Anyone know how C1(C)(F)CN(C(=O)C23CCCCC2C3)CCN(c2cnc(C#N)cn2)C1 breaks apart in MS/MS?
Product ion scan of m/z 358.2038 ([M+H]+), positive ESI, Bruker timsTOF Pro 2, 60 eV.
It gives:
67.055   6 / 77.040   3 / 91.055   5 / 93.071   14 / 95.086   100 / 123.081   7
